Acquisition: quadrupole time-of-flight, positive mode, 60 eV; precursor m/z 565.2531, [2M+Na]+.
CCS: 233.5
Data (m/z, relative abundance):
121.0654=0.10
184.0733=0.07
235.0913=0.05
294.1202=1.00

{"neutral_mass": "271.1321", "formula": "C15H17N3O2", "smiles": "c1ccccc1N(C(=O)Cn1ncccc1=O)C(C)C"}
